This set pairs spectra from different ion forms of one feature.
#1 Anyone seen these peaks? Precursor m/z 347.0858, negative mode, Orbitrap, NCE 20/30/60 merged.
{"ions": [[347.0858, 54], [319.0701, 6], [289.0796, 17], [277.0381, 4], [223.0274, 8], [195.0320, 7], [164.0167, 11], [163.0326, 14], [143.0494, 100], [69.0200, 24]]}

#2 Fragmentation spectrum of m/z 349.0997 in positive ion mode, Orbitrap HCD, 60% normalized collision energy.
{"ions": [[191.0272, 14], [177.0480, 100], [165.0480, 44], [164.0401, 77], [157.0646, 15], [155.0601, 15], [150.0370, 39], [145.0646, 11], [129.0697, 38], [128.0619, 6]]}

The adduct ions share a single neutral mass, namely 348.0931 from 347.0858 as [M-H]-, 348.0924 from 349.0997 as [M+H]+.
Predicted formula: C20H16N2O2S. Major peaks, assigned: from the [M+H]+ precursor, 177.0480 C9H9N2S+; 165.0480 C8H9N2S+; 164.0401 C8H8N2S+; 150.0370 C8H8NS+; 129.0697 C10H9+. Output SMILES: c1ccc2ccc(OCC(=O)Nc3nc4c(C)cccc4s3)cc2c1.
